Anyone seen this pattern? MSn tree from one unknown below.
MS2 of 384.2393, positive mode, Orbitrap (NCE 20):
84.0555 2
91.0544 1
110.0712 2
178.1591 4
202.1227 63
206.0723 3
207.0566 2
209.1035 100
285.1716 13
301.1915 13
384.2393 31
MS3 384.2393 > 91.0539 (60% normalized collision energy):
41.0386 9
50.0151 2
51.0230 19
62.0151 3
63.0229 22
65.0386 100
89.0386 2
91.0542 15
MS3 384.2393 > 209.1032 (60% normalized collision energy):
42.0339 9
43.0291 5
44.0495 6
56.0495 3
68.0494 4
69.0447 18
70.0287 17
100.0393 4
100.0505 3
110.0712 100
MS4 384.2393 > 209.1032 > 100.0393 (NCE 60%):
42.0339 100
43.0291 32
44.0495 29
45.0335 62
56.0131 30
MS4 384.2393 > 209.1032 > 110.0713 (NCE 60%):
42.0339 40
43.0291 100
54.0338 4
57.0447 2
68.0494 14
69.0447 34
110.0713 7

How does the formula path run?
C21H30N5O2+ -(C14H23N5O2)-> C7H7+
C21H30N5O2+ -(C12H17N)-> C9H13N4O2+ -(C5H7N3)-> C4H6NO2+
C21H30N5O2+ -(C12H17N)-> C9H13N4O2+ -(C4H5NO2)-> C5H8N3+
Precursor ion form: [M+H]+. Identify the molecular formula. C21H29N5O2. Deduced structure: COC1CC(c2nncn2C)N(C(=O)N2CCC(Cc3ccccc3)CC2)C1.
